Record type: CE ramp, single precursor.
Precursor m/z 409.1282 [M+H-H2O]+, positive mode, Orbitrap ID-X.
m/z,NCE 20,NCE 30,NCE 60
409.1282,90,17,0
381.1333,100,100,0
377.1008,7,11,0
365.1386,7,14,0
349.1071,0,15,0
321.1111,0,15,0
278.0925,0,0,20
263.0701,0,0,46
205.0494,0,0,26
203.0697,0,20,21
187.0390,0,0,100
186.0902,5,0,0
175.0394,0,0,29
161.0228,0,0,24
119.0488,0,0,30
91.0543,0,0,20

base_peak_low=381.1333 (C22H21O6+); base_peak_high=187.0390 (C11H7O3+)
Assigned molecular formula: C23H22O8. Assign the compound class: Rotenoids. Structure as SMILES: C=C(C)C1Cc2c(ccc3c2OC2C(O)Oc4cc(OC)c(OC)cc4C2(O)C3=O)O1.
